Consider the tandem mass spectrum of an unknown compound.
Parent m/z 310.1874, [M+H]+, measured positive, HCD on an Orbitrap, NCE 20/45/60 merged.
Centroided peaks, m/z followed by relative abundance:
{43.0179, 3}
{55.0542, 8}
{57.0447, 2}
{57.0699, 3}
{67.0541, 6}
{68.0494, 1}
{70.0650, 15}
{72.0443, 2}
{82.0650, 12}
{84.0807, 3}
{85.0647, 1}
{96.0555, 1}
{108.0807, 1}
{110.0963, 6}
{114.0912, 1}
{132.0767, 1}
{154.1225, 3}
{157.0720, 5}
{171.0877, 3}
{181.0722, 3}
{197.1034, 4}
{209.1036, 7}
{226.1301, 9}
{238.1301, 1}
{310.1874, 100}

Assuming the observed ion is [M+H]+, M is 310.1874 - 1.0073 = 309.1801 Da.
Candidate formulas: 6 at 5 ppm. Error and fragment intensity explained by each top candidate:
C14H23N5O3 +0.1 ppm, 100%
C12H25F2N5S +0.8 ppm, 75%
C9H24ClN9O +2.9 ppm, 89%
C11H24FN5O4 -3.6 ppm, 66%
Final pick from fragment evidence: C14H23N5O3, at +0.1 ppm, RDBE 6.
Fragment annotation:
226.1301 C9H16N5O2+, loss of C5H8O
209.1036 C9H13N4O2+, loss of C5H11NO
197.1034 C8H13N4O2+, loss of C6H11NO
157.0720 C5H9N4O2+, loss of C9H15NO
110.0963 C7H12N+, loss of C7H12N4O3
82.0650 C5H8N+, loss of C9H16N4O3
70.0650 C4H8N+, loss of C10H16N4O3; pyrrolinium (proline/pyrrolidine immonium)
67.0541 C5H7+, loss of C9H17N5O3
55.0542 C4H7+, loss of C10H17N5O3
Annotation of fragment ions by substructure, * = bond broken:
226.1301 *N1CCC(Nc2nc(OC)nc(OC)n2)C1
209.1036 *CCC(C*)Nc1nc(OC)nc(OC)n1
157.0720 *Nc1nc(OC)nc(OC)n1
70.0650 *C1CCN(*)C1
We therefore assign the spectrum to COc1nc(NC2CCN(C3CCOCC3)C2)nc(OC)n1, a compound of formula C14H23N5O3.
